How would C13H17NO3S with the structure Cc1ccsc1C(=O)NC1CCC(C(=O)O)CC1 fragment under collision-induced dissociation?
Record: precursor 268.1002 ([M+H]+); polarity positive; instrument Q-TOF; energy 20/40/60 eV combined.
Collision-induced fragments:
#m/z;intensity
268.1012;29
222.0939;7
142.0323;36
126.0913;2
125.0061;100
109.0650;3
99.0266;10
97.0114;7
81.0706;19
79.0547;6
